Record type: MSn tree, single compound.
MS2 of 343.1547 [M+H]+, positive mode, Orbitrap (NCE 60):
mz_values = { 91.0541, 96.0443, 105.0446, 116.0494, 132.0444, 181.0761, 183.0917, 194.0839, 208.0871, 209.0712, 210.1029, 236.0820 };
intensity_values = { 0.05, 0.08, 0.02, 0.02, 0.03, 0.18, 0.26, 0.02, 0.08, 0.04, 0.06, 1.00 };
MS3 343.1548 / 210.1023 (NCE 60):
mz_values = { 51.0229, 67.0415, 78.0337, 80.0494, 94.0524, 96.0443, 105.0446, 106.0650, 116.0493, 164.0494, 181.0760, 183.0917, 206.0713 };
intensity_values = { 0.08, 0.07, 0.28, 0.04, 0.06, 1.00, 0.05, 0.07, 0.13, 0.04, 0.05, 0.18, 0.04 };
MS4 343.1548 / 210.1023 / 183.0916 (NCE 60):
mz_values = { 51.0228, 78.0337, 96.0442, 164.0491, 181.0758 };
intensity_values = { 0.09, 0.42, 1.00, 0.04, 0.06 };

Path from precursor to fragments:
C21H19N4O+, minus C8H7NO gives C13H12N3+, minus CHN gives C12H11N2+
Q: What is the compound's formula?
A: C21H18N4O
Q: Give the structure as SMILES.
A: O=C(NCc1ccccc1)Nc1c(-c2ccccc2)nc2ccccn12
Q: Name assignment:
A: 1-BENZYL-3-{2-PHENYLIMIDAZO[1,2-A]PYRIDIN-3-YL}UREA
